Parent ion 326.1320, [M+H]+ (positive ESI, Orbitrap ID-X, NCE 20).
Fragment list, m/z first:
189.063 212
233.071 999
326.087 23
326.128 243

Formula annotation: C18H19N3OS
Unsaturation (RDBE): 11
Substructures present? methoxy; aniline nitrogen; benzene ring; indole
Structural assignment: COc1ccc(NC(=S)NCCc2c[nH]c3ccccc23)cc1
